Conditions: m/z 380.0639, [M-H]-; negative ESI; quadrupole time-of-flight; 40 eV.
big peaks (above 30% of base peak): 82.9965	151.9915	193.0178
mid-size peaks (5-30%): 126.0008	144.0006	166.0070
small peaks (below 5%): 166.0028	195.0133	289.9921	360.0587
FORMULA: C17H17ClFN3O2S
SMILES: O=C(CN1CCN(C(=O)c2cccs2)CC1)Nc1cc(Cl)ccc1F
NAME: N-(5-chloro-2-fluorophenyl)-2-[4-(thiophene-2-carbonyl)piperazin-1-yl]acetamide
